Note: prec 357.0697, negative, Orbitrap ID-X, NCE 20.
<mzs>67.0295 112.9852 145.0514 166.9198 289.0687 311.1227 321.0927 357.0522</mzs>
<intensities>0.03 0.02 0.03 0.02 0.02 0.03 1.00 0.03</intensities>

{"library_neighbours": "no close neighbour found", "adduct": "[M+Cl]-", "candidate_formulas": "C18H17F3S (0.0 ppm), C16H14N6S (+0.7 ppm), C14H16FN4O2P (+2.5 ppm), C17H16F2O4 (-4.2 ppm), C15H19ClN4S (-5.0 ppm); 35 CHNOPSFCl formulas within 5 ppm", "formula": "C16H14N6S", "fragments": "321.0927 C16H13N6S-", "smiles": "c1cnc2ncnc(NCC(c3ccsc3)n3cccn3)c2c1"}
